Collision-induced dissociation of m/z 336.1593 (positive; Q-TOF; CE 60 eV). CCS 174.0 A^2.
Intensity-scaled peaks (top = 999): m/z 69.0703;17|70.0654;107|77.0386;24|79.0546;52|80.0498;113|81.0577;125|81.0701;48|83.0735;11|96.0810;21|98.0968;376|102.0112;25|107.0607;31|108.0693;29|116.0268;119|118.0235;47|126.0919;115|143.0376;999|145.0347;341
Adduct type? [M+H]+
Which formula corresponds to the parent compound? C16H22ClN5O
Candidate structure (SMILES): Cc1nn(CC(=O)N2CCCCC2Cn2cccn2)c(C)c1Cl
